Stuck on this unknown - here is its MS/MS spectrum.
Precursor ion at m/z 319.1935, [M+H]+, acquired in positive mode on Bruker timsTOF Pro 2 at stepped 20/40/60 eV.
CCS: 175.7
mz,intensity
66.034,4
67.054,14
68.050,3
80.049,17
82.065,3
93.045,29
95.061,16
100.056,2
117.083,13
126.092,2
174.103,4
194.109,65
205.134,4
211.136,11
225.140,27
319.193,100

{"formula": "C17H23FN4O", "smiles": "O=C(CC1C=CCC1)NCC1CC(F)CN1Cc1cncnc1"}
